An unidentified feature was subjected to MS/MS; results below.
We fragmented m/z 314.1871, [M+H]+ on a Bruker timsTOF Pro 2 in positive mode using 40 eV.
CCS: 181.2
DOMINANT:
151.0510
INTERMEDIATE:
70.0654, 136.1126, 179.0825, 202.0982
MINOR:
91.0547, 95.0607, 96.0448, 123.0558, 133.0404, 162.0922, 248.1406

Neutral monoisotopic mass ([M+H]+): 314.1871 - 1.0073 = 313.1798 Da
My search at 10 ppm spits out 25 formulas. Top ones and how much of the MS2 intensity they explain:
C15H24FN3O3 -1.1 ppm, 91%
C18H23N3O2 +2.5 ppm, 100%
C8H21F2N9O2 +3.8 ppm, 25%
C15H27N3O2S -8.2 ppm, 91%
The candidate C18H23N3O2 wins on explained fragment intensity; error +2.5 ppm, RDBE 9.
Breaking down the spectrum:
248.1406 C13H18N3O2+, loss of C5H6
202.0982 C11H12N3O+, loss of C7H12O
179.0825 C9H11N2O2+, loss of C9H13N
162.0922 C10H12NO+, loss of C8H12N2O
151.0510 C7H7N2O2+, loss of C11H17N
136.1126 C9H14N+, loss of C9H10N2O2
133.0404 C7H5N2O+, loss of C11H19NO
96.0448 C5H6NO+, loss of C13H18N2O
70.0654 C4H8N+, loss of C14H16N2O2; pyrrolinium (proline/pyrrolidine immonium)
Bond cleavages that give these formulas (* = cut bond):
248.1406 *C1CN(C(=O)Nc2cc(C)cnc2OCC)CC1*
179.0825 *C(=O)Nc1cc(C)cnc1OCC
162.0922 *C(=O)N1CC2C3C=CC(C3)C2C1
151.0510 *Oc1ncc(C)cc1NC(*)=O
Our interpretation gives (2R,6S)-N-(2-ethoxy-5-methylpyridin-3-yl)-4-azatricyclo[5.2.1.0,2,6]dec-8-ene-4-carboxamide (C18H23N3O2): CCOc1ncc(C)cc1NC(=O)N1CC2C3C=CC(C3)C2C1
